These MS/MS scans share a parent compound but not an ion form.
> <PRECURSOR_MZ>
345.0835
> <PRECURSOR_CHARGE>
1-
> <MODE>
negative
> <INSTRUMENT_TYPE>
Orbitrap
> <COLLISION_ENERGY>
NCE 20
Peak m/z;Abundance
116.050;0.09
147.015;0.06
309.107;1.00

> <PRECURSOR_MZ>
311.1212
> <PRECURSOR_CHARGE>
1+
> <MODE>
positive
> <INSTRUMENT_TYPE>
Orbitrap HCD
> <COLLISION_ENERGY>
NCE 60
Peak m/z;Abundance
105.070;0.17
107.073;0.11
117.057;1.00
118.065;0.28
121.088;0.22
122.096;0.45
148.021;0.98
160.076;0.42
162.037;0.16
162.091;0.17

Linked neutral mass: 310.1141 from 345.0835 as [M+Cl]-; 310.1139 from 311.1212 as [M+H]+
{"formula": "C18H18N2OS", "fragments": "from the [M+H]+ precursor, 160.076 C10H10NO+, 148.021 C8H6NS+, 122.096 C8H12N+, 118.065 C8H8N+, 117.057 C8H7N+", "smiles": "Cc1cc(C)cc(NC(=O)CSc2c[nH]c3ccccc23)c1"}
